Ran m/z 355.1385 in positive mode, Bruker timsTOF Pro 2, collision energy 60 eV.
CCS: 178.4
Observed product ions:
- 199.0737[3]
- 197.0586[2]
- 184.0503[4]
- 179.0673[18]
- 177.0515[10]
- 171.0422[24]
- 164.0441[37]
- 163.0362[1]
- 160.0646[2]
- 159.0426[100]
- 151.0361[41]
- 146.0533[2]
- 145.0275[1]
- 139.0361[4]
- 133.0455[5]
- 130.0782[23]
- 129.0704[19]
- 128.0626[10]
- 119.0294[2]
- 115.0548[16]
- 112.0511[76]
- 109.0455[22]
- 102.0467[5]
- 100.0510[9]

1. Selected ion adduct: [M+H]+
2. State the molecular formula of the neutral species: C16H17F3N4O2
3. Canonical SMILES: Cn1cnn(CC(=O)NC2(c3cccc(C(F)(F)F)c3)CCC2)c1=O
